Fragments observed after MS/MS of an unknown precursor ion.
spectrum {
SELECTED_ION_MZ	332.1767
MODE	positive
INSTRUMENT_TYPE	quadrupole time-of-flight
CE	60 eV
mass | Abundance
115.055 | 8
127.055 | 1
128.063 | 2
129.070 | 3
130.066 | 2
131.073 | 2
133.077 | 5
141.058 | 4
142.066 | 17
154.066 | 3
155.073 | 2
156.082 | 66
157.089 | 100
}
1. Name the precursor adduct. [M+H]+
2. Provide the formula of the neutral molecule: C21H21N3O
3. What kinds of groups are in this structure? lactam; aniline nitrogen; benzene ring; pyridine
4. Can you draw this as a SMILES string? Cc1ccc2cc(CNc3ccc4c(c3)CCC(=O)N4C)ccc2n1
